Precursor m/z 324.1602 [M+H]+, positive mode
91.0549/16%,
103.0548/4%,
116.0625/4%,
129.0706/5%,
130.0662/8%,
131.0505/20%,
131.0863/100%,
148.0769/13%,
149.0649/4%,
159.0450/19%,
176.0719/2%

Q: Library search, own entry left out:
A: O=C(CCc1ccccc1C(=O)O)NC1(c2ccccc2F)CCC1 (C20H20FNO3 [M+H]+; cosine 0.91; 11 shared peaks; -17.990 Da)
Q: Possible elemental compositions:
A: C13H21N7OS (+0.3 ppm), C20H21NO3 (+2.4 ppm), C10H22FN7O2S (-3.2 ppm), C10H22ClF4N5 (+9.1 ppm); 33 CHNOPSFCl formulas within 10 ppm
Q: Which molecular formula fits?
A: C20H21NO3
Q: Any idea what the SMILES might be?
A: CC1Cc2ccccc2C1NC(=O)CCc1ccccc1C(=O)O
Q: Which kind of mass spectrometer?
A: Bruker timsTOF Pro 2
Q: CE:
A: 40 eV
Q: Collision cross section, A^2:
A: 178.5
